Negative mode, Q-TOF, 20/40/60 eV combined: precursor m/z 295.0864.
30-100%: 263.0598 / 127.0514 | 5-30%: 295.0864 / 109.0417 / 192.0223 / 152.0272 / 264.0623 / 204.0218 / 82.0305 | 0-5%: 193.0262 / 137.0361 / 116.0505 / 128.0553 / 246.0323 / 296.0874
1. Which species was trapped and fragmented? [M-H]-
2. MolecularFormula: C14H17ClN2O3
3. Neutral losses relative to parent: CH4O (methanol) to 263.0598
4. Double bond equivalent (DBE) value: 7
5. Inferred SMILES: c1cc(Cl)cc(C(CNC(=O)C2CCC(=O)N2)OC)c1
